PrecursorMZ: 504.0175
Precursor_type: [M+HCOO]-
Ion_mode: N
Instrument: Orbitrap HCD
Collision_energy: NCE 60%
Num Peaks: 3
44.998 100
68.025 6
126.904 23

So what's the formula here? C18H14IN5O2. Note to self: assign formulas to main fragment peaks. 68.025 C2H2N3-. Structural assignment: COc1cc(C=Nn2cnnc2)cc(I)c1OCc1ccccc1C#N. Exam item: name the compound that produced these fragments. 2-({2-iodo-6-methoxy-4-[(E)-(4H-1,2,4-triazol-4-ylimino)methyl]phenoxy}methyl)benzonitrile.
